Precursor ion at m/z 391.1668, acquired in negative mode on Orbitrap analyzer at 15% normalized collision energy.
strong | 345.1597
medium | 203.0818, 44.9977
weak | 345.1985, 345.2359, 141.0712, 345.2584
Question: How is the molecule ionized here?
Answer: [M+HCOO]-
Question: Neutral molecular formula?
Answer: C22H22N2O2
Question: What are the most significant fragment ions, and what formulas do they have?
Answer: 345.1597 C22H21N2O2-; 203.0818 C11H11N2O2-
Question: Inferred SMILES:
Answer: CC(C)C(=O)Nc1cccc(NC(=O)Cc2cccc3ccccc23)c1
Question: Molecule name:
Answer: 2-methyl-N-{3-[(1-naphthylacetyl)amino]phenyl}propanamide
